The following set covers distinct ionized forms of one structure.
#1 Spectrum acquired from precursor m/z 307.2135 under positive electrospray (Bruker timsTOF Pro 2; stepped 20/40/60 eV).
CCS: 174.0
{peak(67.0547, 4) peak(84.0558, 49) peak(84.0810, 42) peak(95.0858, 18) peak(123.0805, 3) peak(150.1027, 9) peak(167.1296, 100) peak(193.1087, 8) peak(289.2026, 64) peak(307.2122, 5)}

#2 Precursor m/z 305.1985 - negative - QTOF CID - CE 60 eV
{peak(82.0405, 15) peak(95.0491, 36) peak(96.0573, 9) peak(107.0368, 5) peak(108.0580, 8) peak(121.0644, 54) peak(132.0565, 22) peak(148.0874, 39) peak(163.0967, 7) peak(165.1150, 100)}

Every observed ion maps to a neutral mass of 306.2062 from 307.2135 as [M+H]+; 306.2058 from 305.1985 as [M-H]-.
FORMULA: C16H26N4O2
FRAGMENTS: from the [M+H]+ precursor, 289.2026 C16H25N4O+, 167.1296 C8H15N4+, 95.0858 C7H11+, 84.0810 C5H10N+, 84.0558 C3H6N3+
SMILES: C(=O)(CC1(O)CCCCC1)N1CCCCC1c1n[nH]c(C)n1
